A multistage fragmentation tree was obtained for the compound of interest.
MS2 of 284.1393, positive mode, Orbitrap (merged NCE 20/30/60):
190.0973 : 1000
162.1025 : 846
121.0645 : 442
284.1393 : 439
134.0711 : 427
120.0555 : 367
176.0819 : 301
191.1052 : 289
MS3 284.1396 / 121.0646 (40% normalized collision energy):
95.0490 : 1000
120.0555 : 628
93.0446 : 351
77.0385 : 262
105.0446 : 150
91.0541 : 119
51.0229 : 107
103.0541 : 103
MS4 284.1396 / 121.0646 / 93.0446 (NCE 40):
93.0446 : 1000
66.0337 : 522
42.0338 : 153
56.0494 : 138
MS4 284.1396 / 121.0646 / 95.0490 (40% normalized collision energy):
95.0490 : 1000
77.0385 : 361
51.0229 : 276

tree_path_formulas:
C16H18N3O2+, minus C8H9N3O gives C8H9O+, minus C2H2 gives C6H7O+
Ion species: [M+H]+. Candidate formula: C16H17N3O2. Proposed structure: CC(Oc1ccccc1)C(=O)Nc1nccnc1C1CC1.
